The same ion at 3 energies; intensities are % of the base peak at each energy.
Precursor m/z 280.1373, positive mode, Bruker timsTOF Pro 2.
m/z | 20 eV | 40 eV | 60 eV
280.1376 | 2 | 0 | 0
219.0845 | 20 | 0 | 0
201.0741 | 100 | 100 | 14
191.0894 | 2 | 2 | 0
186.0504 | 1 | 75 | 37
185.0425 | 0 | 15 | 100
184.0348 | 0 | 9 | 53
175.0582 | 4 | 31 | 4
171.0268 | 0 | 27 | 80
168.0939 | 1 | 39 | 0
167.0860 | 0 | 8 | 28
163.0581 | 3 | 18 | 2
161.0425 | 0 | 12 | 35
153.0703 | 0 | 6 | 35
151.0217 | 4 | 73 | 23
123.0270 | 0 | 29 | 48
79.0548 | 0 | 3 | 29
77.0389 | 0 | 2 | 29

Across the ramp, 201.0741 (C13H13S+) is the base peak at the low end and 185.0425 (C12H9S+) at the high end.
Ionized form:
[M+H]+
Fragment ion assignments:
219.0845 C13H15OS+, 201.0741 C13H13S+, 186.0504 C12H10S+, 185.0425 C12H9S+, 184.0348 C12H8S+, 175.0582 C11H11S+, 171.0268 C11H7S+, 163.0581 C10H11S+
State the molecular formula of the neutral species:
C15H21NO2S
Q: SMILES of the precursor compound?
Cc1ccc(SC2CCCC2)c(C(=O)NCCO)c1
